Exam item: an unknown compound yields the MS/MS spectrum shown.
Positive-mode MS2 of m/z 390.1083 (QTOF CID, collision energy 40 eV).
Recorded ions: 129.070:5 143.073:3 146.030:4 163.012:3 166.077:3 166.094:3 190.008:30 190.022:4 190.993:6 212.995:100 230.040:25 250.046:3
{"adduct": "[M+H]+", "formula": "C16H18F3N3O3S", "smiles": "CC1CN(S(=O)(=O)c2cn(C)nc2C(F)(F)F)C(c2ccccc2)CO1", "name": "2-methyl-4-{[1-methyl-3-(trifluoromethyl)-1H-pyrazol-4-yl]sulfonyl}-5-phenylmorpholine"}
